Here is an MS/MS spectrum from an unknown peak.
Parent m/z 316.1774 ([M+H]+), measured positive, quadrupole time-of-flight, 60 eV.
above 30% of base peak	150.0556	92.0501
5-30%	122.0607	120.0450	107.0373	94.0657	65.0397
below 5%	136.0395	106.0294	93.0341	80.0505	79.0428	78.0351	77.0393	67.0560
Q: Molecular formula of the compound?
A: C16H21N5O2
Q: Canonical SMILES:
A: COc1nc(C)ccc1C(=O)N1CCCC(Cn2ccnn2)C1
